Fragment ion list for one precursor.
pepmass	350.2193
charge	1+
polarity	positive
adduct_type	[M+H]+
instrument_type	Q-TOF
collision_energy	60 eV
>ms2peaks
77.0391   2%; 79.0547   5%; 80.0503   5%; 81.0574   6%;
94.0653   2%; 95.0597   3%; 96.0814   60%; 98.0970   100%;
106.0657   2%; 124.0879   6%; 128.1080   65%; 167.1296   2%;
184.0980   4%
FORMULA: C17H27N5O3
SMILES: COC1CCCCN(CC(=O)N2CCN(c3cnn(C)c3)CC2)C1=O
